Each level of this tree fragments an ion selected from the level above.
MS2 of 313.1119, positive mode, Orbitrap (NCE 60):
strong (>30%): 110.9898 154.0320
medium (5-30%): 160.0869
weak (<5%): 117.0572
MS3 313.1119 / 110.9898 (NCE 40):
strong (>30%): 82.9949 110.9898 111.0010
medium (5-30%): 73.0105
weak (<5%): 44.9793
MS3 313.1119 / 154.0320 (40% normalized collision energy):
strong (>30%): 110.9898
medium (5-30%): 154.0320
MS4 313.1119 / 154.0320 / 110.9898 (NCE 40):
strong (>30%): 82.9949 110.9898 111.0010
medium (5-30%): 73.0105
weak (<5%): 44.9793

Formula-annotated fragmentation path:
C16H17N4OS+, minus C11H14N4 gives C5H3OS+
C16H17N4OS+, minus C9H9N3 gives C7H8NOS+, minus C2H5N gives C5H3OS+
Q: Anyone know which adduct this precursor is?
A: [M+H]+
Q: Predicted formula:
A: C16H16N4OS
Q: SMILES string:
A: Cc1cc(-c2cccnc2)nn1CCNC(=O)c1ccsc1
